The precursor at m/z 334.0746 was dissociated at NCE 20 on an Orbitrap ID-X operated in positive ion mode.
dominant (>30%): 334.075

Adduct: [M+H]+
Candidate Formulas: C10H14F3NO8 (+0.5 ppm), C15H13FN3O3P (-1.6 ppm), C16H13ClFN3O2 (-2.1 ppm), C11H22Cl2NO4P (+2.9 ppm); 40 CHNOPSFCl formulas within 5 ppm
Formula: C16H13ClFN3O2
